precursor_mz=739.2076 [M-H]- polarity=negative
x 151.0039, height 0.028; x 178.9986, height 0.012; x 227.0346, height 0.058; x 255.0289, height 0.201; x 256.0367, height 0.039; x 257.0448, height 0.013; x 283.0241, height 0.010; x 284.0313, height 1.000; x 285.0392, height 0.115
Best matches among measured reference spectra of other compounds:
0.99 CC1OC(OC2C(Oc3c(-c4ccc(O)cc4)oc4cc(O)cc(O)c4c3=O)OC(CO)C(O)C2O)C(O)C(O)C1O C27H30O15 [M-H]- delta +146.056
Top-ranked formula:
C33H40O19
Give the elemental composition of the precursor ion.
C33H39O19-
Assign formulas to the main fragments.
285.0392 C15H9O6-, 284.0313 C15H8O6-, 255.0289 C14H7O5-
Degree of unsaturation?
14
Pathway/superclass/class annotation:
Shikimates and Phenylpropanoids > Flavonoids
Contained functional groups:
phenol; alcohol; glycoside; benzene ring
What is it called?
Clitorin
Translate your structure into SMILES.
CC1OC(OCC2OC(Oc3c(-c4ccc(O)cc4)oc4cc(O)cc(O)c4c3=O)C(OC3OC(C)C(O)C(O)C3O)C(O)C2O)C(O)C(O)C1O
Which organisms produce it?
Lysimachia nummularia, Lysimachia fortunei, Lysimachia christinae, Ginkgo biloba and others
Instrument:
Orbitrap ID-X
Which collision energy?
NCE 45%
